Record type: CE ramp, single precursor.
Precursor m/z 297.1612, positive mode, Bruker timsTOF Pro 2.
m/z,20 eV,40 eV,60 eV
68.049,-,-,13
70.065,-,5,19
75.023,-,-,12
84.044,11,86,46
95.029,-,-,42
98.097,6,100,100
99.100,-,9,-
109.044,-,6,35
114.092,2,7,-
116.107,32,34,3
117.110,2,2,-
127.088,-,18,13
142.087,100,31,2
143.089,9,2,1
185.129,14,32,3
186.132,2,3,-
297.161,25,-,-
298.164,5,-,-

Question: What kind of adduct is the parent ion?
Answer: [M+H-H2O]+
Question: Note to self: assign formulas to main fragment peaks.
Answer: 127.088 C6H11N2O+; 116.107 C6H14NO+; 98.097 C6H12N+; 84.044 C4H6NO+; 70.065 C4H8N+; 68.049 C4H6N+
Question: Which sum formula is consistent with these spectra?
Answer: C18H22N2O3
Question: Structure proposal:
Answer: Cc1cc2occ(C(=O)N3CCCC3C(=O)N(C)C)c2cc1C
